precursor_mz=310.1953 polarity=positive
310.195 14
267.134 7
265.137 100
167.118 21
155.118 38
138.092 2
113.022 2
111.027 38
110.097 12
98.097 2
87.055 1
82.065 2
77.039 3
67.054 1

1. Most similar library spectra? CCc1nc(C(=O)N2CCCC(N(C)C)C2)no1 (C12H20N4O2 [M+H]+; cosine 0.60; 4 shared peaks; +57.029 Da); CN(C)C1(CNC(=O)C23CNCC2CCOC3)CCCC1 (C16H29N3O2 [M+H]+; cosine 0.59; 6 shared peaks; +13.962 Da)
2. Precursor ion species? [M+H]+
3. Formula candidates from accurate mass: C16H27N3OS (+1.7 ppm), C18H28ClNO (+6.7 ppm), C17H28NO2P (+7.3 ppm), C18H25F2NO (-7.8 ppm); 16 CHNOPSFCl formulas within 10 ppm
4. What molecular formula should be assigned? C16H27N3OS
5. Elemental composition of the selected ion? C16H28N3OS+
6. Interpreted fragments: 265.137 C14H21N2OS+; 167.118 C9H15N2O+; 155.118 C8H15N2O+; 111.027 C6H7S+; 110.097 C7H12N+; 77.039 C6H5+
7. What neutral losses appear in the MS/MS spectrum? C2H7N (dimethylamine or ethylamine) to 265.137
8. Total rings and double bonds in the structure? 5
9. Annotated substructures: amide; tertiary amine; piperidine; thiophene
10. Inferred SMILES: Cc1ccsc1CNC(=O)CN1CCC(CN(C)C)CC1
11. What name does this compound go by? 2-{4-[(dimethylamino)methyl]piperidin-1-yl}-N-[(3-methylthiophen-2-yl)methyl]acetamide
12. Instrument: Bruker timsTOF Pro 2
13. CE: 20/40/60 eV combined
14. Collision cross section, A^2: 175.8
